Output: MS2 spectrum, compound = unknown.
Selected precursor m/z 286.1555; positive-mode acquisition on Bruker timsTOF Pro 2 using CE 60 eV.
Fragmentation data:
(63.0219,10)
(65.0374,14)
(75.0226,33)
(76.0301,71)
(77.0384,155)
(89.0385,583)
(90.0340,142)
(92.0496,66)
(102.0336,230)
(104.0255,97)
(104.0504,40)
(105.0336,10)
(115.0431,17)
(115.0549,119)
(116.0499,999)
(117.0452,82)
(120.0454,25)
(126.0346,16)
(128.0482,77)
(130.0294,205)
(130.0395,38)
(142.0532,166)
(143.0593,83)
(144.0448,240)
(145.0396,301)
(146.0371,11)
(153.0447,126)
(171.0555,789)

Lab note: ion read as [M+H]+, so M = 286.1555 - 1.0073 = 285.1482 Da.
There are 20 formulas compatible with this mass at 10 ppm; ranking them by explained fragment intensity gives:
C16H19N3O2 +1.7 ppm, 98%
C9H16FN9O +7.2 ppm, 81%
C9H19N9S -0.7 ppm, 57%
C7H21FN7O2P +1.4 ppm, 55%
C16H19N3O2 (+1.7 ppm, RDBE 9) gives the best fit to the product ions.
How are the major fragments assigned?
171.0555 C10H7N2O+, loss of C6H13NO
144.0448 C9H6NO+, loss of C7H14N2O
142.0532 C9H6N2+, loss of C7H14NO2
130.0294 C8H4NO+, loss of C8H16N2O
116.0499 C8H6N+, loss of C8H14N2O2
102.0336 C7H4N+, loss of C9H16N2O2
89.0385 C7H5+, loss of C9H15N3O2
Substructure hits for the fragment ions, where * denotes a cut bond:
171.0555 *C(=O)c1ccccc1-n1cccn1
144.0448 *CCNC(=O)c1ccccc1*
142.0532 *c1ccccc1-n1cccn1
130.0294 *CNC(=O)c1ccccc1*
This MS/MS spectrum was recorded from O=C(NCCC1CCCO1)c1ccccc1-n1cccn1, which has the formula C16H19N3O2.
